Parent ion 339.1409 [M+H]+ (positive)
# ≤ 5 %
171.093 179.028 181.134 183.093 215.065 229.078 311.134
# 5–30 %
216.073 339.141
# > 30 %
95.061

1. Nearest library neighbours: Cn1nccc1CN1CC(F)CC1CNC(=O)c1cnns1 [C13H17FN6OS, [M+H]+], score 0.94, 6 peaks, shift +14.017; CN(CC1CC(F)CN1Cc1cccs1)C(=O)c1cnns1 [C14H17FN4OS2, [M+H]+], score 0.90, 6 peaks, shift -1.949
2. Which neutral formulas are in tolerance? C13H26N2O4S2 (+0.7 ppm), C16H23ClN4S (+1.3 ppm), C14H19FN6OS (+3.3 ppm), C18H24Cl2N2 (+5.8 ppm), C11H15FN10O2 (-8.1 ppm); 60 CHNOPSFCl formulas within 10 ppm
3. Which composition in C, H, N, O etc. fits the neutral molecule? C14H19FN6OS
4. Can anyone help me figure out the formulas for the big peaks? 95.061 C5H7N2+
5. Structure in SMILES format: CN(CC1CC(F)CN1Cc1ccnn1C)C(=O)c1cnns1
6. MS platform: Bruker timsTOF Pro 2
7. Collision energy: 20/40/60 eV combined
